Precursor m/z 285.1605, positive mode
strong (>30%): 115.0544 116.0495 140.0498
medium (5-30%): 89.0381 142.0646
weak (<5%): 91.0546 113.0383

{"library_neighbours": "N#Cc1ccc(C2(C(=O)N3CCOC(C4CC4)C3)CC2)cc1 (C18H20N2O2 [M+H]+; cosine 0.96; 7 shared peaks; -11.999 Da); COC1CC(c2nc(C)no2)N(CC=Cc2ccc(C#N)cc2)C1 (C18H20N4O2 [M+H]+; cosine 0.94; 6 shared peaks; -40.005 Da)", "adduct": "[M+H]+", "formula": "C17H20N2O2", "fragments": "142.0646 C10H8N+; 140.0498 C10H6N+; 116.0495 C8H6N+; 115.0544 C9H7+", "groups": "amide; nitrile; benzene ring", "name": "4-[1-(6-methyl-1,4-oxazepane-4-carbonyl)cyclopropyl]benzonitrile", "smiles": "CC1COCCN(C(=O)C2(c3ccc(C#N)cc3)CC2)C1", "instrument": "Bruker timsTOF Pro 2", "collision_energy": "60 eV", "ccs": "170.3"}
